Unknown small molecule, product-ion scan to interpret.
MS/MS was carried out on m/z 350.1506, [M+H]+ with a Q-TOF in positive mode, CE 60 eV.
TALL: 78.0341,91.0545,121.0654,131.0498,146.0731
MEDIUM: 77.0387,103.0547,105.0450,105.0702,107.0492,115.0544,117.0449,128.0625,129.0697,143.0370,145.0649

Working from [M+H]+: M = 350.1506 - 1.0073 = 349.1433 Da.
64 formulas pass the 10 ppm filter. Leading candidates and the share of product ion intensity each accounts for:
C13H19N9OS 0.0 ppm, 100%
C17H20FN3O4 -1.3 ppm, 100%
C20H19N3O3 +2.0 ppm, 100%
C10H17F2N9O3 +3.1 ppm, 100%
Tied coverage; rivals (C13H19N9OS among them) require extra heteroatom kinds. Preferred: C20H19N3O3, +2.0 ppm, RDBE 13.
Fragment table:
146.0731 C8H8N3+, loss of C12H12O3
131.0498 C9H7O+, loss of C11H13N3O2
129.0697 C10H9+, loss of C10H11N3O3
121.0654 C8H9O+, loss of C12H11N3O2
117.0449 C7H5N2+, loss of C13H15NO3
107.0492 C7H7O+, loss of C13H13N3O2
103.0547 C8H7+, loss of C12H13N3O3
91.0545 C7H7+, loss of C13H13N3O3; benzyl/tropylium
78.0341 C5H4N+, loss of C15H16N2O3
We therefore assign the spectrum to COc1ccccc1C1CCN(C(=O)c2cc(-c3ccccn3)no2)C1, a compound of formula C20H19N3O3.
Similar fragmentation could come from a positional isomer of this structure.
